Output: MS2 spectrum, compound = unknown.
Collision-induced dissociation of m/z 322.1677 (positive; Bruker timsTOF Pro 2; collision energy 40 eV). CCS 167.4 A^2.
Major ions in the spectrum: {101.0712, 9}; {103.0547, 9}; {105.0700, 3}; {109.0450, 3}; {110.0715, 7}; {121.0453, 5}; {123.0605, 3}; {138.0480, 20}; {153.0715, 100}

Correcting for [M+H]+, the parent compound comes out at 322.1677 - 1.0073 = 321.1604 Da.
Mass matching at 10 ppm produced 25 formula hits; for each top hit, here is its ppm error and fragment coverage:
C15H20FN5O2 +1.0 ppm, 100%
C15H23N5OS -5.9 ppm, 97%
C10H23N7O3S +6.6 ppm, 94%
Evidence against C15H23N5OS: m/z 121.0453 is matched only by C8H6F+ from C15H20FN5O2.
Best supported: C15H20FN5O2, mass error +1.0 ppm, RDBE 8.
Fragment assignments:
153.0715 C9H10FO+, loss of C6H11N5O
121.0453 C8H6F+, loss of C7H15N5O2
110.0715 C5H8N3+, loss of C10H13FN2O2
103.0547 C8H7+, loss of C7H14FN5O2
101.0712 C4H9N2O+, loss of C11H12FN3O
Hence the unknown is COc1ccc(C(C)NC(=O)NCCCn2cncn2)cc1F, corresponding to C15H20FN5O2.
